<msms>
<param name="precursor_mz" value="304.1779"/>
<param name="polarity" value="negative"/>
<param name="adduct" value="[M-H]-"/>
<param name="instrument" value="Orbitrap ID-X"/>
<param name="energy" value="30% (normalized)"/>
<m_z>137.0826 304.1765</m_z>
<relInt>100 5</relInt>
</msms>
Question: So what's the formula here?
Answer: C15H23N5O2
Question: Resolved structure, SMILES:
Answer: CC(=O)NC1(C(=O)N2CCC(c3ncn[nH]3)C2)CCCCC1
